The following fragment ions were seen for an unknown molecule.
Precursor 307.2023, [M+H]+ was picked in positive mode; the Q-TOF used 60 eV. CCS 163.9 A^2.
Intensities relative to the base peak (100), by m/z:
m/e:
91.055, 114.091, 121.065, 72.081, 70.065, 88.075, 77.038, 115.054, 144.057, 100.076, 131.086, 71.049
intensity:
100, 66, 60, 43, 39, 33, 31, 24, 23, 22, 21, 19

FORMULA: C17H26N2O3
SMILES: Cc1ccccc1OCCCC(=O)NCC1CN(C)CCO1
